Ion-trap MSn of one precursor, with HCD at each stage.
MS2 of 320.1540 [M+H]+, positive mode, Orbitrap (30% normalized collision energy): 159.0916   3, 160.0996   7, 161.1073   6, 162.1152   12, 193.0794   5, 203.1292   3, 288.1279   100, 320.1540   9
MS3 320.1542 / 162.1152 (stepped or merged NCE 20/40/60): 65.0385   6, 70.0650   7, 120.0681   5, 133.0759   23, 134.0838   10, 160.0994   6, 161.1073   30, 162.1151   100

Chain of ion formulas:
C15H22N5OS+, minus C5H8N3OS gives C10H14N2+
Deduce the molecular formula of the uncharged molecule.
C15H21N5OS
Proposed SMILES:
COC(C)c1nsc(NCc2ccnc(N3CCCC3)c2)n1
